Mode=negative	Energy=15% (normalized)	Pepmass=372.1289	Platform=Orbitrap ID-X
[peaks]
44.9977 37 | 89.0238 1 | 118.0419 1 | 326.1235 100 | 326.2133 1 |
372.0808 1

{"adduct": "[M+HCOO]-", "neutral_mass": "327.1307", "candidate_formulas": "C14H16F3N5O (0.0 ppm), C16H22FNO3S (+0.8 ppm), C13H27Cl2N3S (+1.3 ppm), C11H26ClN5S2 (-3.4 ppm), C11H18ClN9O (-4.9 ppm); 21 CHNOPSFCl formulas within 5 ppm", "formula": "C14H16F3N5O", "neutral_losses": "CH2O2 (formic acid from the adduct) to 326.1235", "rdbe": "8", "smiles": "O=C(NC1CCN(CC(F)(F)F)CC1)c1cnn2ccncc12", "name": "N-[1-(2,2,2-trifluoroethyl)piperidin-4-yl]pyrazolo[1,5-a]pyrazine-3-carboxamide"}
